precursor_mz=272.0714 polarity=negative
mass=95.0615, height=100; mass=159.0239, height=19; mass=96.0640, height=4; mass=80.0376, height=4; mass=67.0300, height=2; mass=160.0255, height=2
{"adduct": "[M-H]-", "formula": "C10H15N3O4S", "precursor_ion": "C10H14N3O4S-", "fragments": "159.0239 C5H7N2O2S-, 95.0615 C5H7N2-, 80.0376 C4H4N2-", "smiles": "CCn1cc(S(=O)(=O)N2CCCC2C(=O)O)cn1", "instrument": "Bruker timsTOF Pro 2", "collision_energy": "40 eV", "ccs": "157.5"}
